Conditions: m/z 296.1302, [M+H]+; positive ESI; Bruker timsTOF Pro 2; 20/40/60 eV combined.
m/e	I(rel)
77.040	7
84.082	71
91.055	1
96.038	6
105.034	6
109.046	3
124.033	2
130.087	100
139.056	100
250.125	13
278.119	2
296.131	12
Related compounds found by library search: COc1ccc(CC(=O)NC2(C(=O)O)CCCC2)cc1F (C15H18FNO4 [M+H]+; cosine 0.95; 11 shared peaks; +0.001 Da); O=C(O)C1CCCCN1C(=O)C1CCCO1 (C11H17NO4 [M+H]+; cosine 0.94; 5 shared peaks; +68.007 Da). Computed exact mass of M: 295.1220. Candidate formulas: C15H18FNO4 (+3.2 ppm), C12H23Cl2N3O (+3.7 ppm), C9H19FN5O3P (+6.7 ppm); 26 CHNOPSFCl formulas within 10 ppm. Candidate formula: C15H18FNO4. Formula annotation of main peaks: 250.125 C14H17FNO2+; 139.056 C8H8FO+; 130.087 C6H12NO2+; 96.038 C6H5F+; 84.082 C5H10N+. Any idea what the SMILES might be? COc1ccc(CC(=O)N2CCCCC2C(=O)O)cc1F.
